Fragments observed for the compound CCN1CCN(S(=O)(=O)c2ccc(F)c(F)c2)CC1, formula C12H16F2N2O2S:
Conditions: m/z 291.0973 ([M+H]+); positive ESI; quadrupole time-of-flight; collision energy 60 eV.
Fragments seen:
m/z 72.081 | 100 <C4H10N+>; 99.092 | 17 <C5H11N2+>; 70.065 | 10 <C4H8N+>; 114.038 | 5; 113.020 | 3 <C6H3F2+>; 84.068 | 2 <C4H8N2+>.
CCS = 159.6
